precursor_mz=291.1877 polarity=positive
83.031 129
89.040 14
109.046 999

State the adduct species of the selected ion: [M+H]+
Molecule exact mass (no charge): 290.1794
Formula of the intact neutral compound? C17H23FN2O
What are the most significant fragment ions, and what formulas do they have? 109.046 C7H6F+
Please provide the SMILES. CC(NC(=O)C1CCCN1Cc1ccc(F)cc1)C1CC1
Which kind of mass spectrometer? Bruker timsTOF Pro 2
Which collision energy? 60 eV
Collision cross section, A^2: 170.5
